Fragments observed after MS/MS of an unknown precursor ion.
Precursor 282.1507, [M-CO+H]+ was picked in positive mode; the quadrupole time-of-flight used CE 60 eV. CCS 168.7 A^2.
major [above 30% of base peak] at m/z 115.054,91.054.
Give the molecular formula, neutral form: C16H20FNO4
Any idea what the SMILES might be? Cc1cc(F)cc(C(=O)NCC(C(=O)O)C2CCOCC2)c1
